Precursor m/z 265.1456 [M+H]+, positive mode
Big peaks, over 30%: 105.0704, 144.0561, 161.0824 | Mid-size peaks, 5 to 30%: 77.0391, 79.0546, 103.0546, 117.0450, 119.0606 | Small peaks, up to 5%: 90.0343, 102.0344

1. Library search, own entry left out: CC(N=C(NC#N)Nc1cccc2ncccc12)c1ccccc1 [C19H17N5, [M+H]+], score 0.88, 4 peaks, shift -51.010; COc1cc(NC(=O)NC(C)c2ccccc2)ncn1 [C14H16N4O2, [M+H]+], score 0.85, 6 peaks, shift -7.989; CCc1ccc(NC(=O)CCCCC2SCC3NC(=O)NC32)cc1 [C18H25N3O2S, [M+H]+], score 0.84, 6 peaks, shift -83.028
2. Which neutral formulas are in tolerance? C13H25FS2 (+0.6 ppm), C16H16N4 (+3.1 ppm), C8H17F5N4 (+3.7 ppm), C12H21FO5 (+3.9 ppm), C8H20N6O2S (+5.6 ppm); 14 CHNOPSFCl formulas within 10 ppm
3. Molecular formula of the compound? C16H16N4
4. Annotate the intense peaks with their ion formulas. 161.0824 C8H9N4+; 144.0561 C8H6N3+; 105.0704 C8H9+; 103.0546 C8H7+; 79.0546 C6H7+; 77.0391 C6H5+
5. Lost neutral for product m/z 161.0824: C8H8
6. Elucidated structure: CC(Nc1nc(N)nc2ccccc12)c1ccccc1
7. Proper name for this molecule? N4-(1-phenylethyl)quinazoline-2,4-diamine
8. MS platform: Bruker timsTOF Pro 2
9. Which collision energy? 40 eV
